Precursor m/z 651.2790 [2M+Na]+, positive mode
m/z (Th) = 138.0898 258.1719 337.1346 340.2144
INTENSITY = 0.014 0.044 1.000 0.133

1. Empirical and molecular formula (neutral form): C15H20F2N2O3
2. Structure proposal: O=C(NCCOc1ccc(F)cc1F)NCCC1(O)CCC1
3. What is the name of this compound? 1-[2-(2,4-difluorophenoxy)ethyl]-3-[2-(1-hydroxycyclobutyl)ethyl]urea
4. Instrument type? Bruker timsTOF Pro 2
5. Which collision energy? 40 eV
6. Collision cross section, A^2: 247.8
